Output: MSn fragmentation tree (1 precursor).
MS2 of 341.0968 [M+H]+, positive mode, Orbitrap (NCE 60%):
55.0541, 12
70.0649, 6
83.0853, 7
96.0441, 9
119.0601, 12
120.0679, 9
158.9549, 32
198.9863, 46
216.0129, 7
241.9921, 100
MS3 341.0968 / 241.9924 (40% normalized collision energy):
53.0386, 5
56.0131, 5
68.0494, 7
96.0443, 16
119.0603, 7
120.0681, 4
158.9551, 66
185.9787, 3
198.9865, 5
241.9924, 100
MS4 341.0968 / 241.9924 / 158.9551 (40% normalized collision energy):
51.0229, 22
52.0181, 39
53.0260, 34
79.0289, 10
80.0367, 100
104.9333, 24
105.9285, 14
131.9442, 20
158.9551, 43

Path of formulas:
C14H22BrN4O+, minus C6H13N gives C8H9BrN3O+, minus C4H5NO gives C4H4BrN2+
State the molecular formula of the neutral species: C14H21BrN4O. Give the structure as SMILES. O=C(NC1CCCCC1)N1CC(Cn2cc(Br)cn2)C1.
